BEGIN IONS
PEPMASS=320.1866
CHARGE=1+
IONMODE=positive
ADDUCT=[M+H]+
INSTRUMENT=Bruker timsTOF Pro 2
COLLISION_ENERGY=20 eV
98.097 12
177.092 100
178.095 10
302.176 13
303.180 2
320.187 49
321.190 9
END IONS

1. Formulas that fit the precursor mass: C18H25NO4 (+3.0 ppm), C13H25F4NO3 (+7.1 ppm), C13H23F2N5O2 (-8.3 ppm); 20 CHNOPSFCl formulas within 10 ppm
2. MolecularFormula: C18H25NO4
3. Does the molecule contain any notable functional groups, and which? amide, alcohol, benzene ring
4. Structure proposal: C1CCCC(O)C1NC(=O)C(C)(C)c1ccc2c(c1)OCCO2
5. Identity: 2-(2,3-dihydro-1,4-benzodioxin-6-yl)-N-[(1R,2R)-2-hydroxycyclohexyl]-2-methylpropanamide
